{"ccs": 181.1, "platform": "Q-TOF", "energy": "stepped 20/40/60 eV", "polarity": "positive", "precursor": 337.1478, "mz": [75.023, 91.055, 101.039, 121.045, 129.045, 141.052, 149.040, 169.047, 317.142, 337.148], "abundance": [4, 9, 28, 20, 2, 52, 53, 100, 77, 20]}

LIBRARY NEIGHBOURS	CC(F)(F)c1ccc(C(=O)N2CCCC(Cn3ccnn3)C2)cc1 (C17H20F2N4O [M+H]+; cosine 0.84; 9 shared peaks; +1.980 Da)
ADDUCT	[M+H]+
NEUTRAL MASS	336.1398
CANDIDATE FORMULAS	C16H18F2N4O2 (+2.2 ppm), C11H24F3N2O4P (-6.1 ppm), C15H28O4S2 (-7.1 ppm), C9H23F2N4O5P (+9.3 ppm); 55 CHNOPSFCl formulas within 10 ppm
FORMULA	C16H18F2N4O2
FRAGMENTS	317.142 C16H18FN4O2+, 169.047 C9H7F2O+, 141.052 C8H7F2+
GROUPS	amide, benzene ring, piperidine
SMILES	C1CCC(c2nc(=O)[nH][nH]2)CN1C(=O)c1ccc(C(C)(F)F)cc1
